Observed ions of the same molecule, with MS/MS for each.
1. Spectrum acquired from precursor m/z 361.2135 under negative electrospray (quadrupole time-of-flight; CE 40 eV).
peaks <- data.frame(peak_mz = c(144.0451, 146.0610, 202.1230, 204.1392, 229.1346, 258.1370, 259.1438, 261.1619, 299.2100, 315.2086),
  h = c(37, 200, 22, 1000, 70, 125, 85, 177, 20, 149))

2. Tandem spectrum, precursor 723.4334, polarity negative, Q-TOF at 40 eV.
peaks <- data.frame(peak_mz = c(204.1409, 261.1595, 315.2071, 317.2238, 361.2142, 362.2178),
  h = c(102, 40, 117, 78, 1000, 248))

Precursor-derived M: 362.2208 from 361.2135 as [M-H]-, 362.2203 from 723.4334 as [2M-H]-.
Formula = C20H30N2O4
Fragments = from the [2M-H]- precursor, 361.2142 C20H29N2O4-, 317.2238 C19H29N2O2-, 315.2071 C19H27N2O2-, 261.1595 C15H21N2O2-, 204.1409 C13H18NO-
Smiles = CCC(C)N(CC(=O)O)C(=O)c1ccc(CN2CC(C)OC(C)C2)cc1
